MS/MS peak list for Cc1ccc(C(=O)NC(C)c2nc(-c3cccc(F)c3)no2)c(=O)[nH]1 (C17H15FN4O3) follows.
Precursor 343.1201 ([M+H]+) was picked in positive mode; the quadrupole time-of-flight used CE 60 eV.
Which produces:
INTENSE: 136.0397 [C7H6NO2+]	108.0446 [C6H6NO+]	80.0494 [C5H6N+]. FAINT: 117.0444 [C7H5N2+]	81.0332.
